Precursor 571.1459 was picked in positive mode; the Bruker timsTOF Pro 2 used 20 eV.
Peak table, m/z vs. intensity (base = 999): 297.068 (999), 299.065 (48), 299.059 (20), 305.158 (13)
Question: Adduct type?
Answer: [2M+Na]+
Question: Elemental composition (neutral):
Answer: C14H14N2O2S
Question: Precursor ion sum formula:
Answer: C28H28N4NaO4S2+
Question: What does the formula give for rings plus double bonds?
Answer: 9
